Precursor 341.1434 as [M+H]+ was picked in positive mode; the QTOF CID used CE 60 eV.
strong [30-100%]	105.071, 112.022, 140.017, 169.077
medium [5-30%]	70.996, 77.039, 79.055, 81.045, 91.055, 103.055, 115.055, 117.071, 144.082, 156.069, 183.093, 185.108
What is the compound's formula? C18H20N4OS. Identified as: 2,4-dimethyl-N-{[1-(2-phenylethyl)-1H-imidazol-2-yl]methyl}-1,3-thiazole-5-carboxamide. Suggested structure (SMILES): Cc1nc(C)c(C(=O)NCc2nccn2CCc2ccccc2)s1.
